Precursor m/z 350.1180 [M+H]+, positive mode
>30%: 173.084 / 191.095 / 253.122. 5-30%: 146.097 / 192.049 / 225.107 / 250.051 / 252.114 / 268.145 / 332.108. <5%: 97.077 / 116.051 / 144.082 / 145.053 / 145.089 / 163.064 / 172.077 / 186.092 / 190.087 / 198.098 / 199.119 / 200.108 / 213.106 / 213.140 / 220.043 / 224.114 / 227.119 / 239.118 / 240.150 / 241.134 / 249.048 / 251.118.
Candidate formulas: C17H15N7S (-0.7 ppm), C12H26F2NO2PS2 (-1.0 ppm), C16H19N3O4S (+3.1 ppm), C20H11N7 (+9.0 ppm), C13H21ClFN5OS (-9.2 ppm); 87 CHNOPSFCl formulas within 10 ppm
What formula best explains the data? C16H19N3O4S
For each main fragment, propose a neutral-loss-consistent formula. 332.108 C16H18N3O3S+, 192.049 C10H10NOS+, 191.095 C11H13NO2+, 173.084 C11H11NO+, 146.097 C10H12N+, 145.089 C10H11N+, 144.082 C10H10N+, 97.077 C5H9N2+
Substance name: 3-(1,4-dimethyl-1H-pyrazole-5-sulfonamido)-5,6,7,8-tetrahydronaphthalene-2-carboxylic acid
Identify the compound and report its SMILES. Cc1cnn(C)c1S(=O)(=O)Nc1cc2c(cc1C(=O)O)CCCC2
MS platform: Bruker timsTOF Pro 2
Collision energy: 40 eV
Collision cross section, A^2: 176.4
